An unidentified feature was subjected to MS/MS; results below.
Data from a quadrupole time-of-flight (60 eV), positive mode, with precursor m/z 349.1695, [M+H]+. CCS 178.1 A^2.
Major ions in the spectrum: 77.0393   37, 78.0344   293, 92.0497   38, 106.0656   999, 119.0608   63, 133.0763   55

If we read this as [M+H]+, the neutral should be 349.1695 - 1.0073 = 348.1622 Da.
Within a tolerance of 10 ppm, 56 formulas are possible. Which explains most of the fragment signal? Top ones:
C15H18F2N8 -0.1 ppm, 100%
C17H24N4O2S +0.7 ppm, 100%
C17H21F5N2 -0.8 ppm, 100%
C25H20N2 -1.2 ppm, 100%
C10H24N10S2 -1.3 ppm, 100%
Fragment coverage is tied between C17H24N4O2S and C25H20N2; the assignment is C17H24N4O2S (+0.7 ppm, RDBE 8).
Major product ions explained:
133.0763 C8H9N2+, loss of C9H16N2O2S
119.0608 C7H7N2+, loss of C10H18N2O2S
106.0656 C7H8N+, loss of C10H17N3O2S
92.0497 C6H6N+, loss of C11H19N3O2S
78.0344 C5H4N+, loss of C12H21N3O2S
77.0393 C6H5+, loss of C11H20N4O2S
Fragment-to-structure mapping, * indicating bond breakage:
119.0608 *N(*)C(C)c1ccccn1
106.0656 *C(C)c1ccccn1
92.0497 *C(*)c1ccccn1
78.0344 *c1ccccn1
ID: CCn1nc(C)c(S(=O)(=O)N(C2CC2)C(C)c2ccccn2)c1C  FORMULA: C17H24N4O2S
